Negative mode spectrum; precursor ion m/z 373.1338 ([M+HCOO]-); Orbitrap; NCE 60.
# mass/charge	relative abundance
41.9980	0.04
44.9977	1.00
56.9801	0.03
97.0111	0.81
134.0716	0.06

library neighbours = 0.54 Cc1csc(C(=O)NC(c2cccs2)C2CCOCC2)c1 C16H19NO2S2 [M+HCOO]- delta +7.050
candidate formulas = C17H20N4OS (-0.6 ppm), C17H26ClO2P (-0.9 ppm), C18H21N2O2P (+4.7 ppm); 24 CHNOPSFCl formulas within 5 ppm
formula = C17H20N4OS
fragments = 97.0111 C5H5S-; 41.9980 CNO-
diagnostic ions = 41.9980 = cyanate
groups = amide, pyrrolidine, thiophene, pyrimidine
smiles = Cc1ccc(C(=O)NC2CCN(c3ncnc4c3CCC4)C2)s1
name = N-(1-{5H,6H,7H-CYCLOPENTA[D]PYRIMIDIN-4-YL}PYRROLIDIN-3-YL)-5-METHYLTHIOPHENE-2-CARBOXAMIDE
